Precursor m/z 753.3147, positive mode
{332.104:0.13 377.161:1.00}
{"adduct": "[2M+H]+", "neutral_mass": "376.1535", "formula": "C21H20N4O3", "precursor_ion": "C42H41N8O6+", "fragments": "377.161 C21H21N4O3+; 332.104 C19H14N3O3+", "smiles": "CN(C)C(=O)c1ccc(-c2noc(-c3ccc(C(=O)NC4CC4)cc3)n2)cc1", "instrument": "Bruker timsTOF Pro 2", "collision_energy": "20/40/60 eV combined", "ccs": "278.6"}
